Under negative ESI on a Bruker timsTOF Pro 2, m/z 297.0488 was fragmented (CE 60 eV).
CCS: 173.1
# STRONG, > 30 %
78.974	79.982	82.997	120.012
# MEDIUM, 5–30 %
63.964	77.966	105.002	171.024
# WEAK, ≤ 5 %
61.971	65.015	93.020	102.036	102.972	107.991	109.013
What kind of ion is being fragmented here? [M-H]-. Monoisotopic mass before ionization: 298.0558. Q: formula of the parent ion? C11H13N4O2S2-. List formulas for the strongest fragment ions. 120.012 C3H6NO2S-; 105.002 C3H5O2S-; 82.997 C4H3S-; 79.982 H2NO2S-; 78.974 HNO2S-. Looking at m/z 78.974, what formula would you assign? HNO2S-. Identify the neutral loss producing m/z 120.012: C8H7N3S. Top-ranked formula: C11H14N4O2S2. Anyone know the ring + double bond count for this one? 7. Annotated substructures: sulfonamide; thiophene. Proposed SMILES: O=S(=O)(NCc1cn(Cc2cccs2)nn1)C1CC1.
